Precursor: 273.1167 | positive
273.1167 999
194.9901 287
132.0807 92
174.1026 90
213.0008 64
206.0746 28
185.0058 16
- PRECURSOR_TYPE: [M+H]+
- Which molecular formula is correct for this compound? C14H16N4S
- What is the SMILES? c1cncc(C2CCCN2c2nc(C3CC3)ns2)c1
- Instrument: Orbitrap ID-X
- Energy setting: 20% (normalized)
